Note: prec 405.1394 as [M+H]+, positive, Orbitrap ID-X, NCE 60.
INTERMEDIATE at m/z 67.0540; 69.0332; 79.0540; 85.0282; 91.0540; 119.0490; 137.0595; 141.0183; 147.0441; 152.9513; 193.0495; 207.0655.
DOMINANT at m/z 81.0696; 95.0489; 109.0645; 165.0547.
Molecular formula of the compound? C17H24O11
Best-matching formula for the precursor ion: C17H25O11+
Name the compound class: Prenol lipids / Terpene glycosides
Natural-product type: Terpenoids > Monoterpenoids > Iridoids monoterpenoids
Structural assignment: COC(=O)C1=COC(OC2OC(CO)C(O)C(O)C2O)C2C(C)CC(=O)C12O
Compound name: Hastatoside
Taxa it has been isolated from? Verbena officinalis, Penstemon secundiflorus, among others
